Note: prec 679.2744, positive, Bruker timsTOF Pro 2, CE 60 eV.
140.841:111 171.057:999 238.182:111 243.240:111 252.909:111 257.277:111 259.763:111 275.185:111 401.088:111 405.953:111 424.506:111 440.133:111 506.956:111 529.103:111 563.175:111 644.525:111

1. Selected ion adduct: [2M+H]+
2. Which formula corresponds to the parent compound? C17H17N5O3
3. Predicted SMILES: c1[nH]nc(-c2ccccc2)c1C(=O)N1CC(OCc2nnc(C)o2)C1
